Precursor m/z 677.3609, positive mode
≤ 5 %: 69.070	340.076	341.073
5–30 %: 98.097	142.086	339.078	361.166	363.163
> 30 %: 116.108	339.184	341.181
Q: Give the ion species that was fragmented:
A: [2M+H]+
Q: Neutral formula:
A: C18H27ClN2O2
Q: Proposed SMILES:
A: OC(C)C1CCN(C(=O)NCC(C)(C)Cc2cccc(Cl)c2)C1
Q: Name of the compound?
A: N-[3-(3-chlorophenyl)-2,2-dimethylpropyl]-3-(1-hydroxyethyl)pyrrolidine-1-carboxamide
Q: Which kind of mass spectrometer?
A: Bruker timsTOF Pro 2
Q: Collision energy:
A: stepped 20/40/60 eV
Q: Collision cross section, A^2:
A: 258.2
